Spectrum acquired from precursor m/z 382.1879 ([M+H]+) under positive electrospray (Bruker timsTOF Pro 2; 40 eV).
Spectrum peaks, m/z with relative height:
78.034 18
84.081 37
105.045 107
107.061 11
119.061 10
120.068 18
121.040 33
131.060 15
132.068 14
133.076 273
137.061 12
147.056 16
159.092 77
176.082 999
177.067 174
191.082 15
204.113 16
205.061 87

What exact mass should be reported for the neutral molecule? 381.1801
Which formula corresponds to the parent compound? C20H23N5O3
Assign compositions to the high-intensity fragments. 205.061 C10H9N2O3+, 177.067 C9H9N2O2+, 176.082 C9H10N3O+, 159.092 C10H11N2+, 133.076 C8H9N2+, 121.040 C6H5N2O+, 105.045 C6H5N2+, 84.081 C5H10N+
Which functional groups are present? methoxy; benzene ring; pyridine; piperidine
Which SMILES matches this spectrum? COc1ccc(-c2noc(N3CCC(Nc4cccnc4)CC3)n2)cc1OC
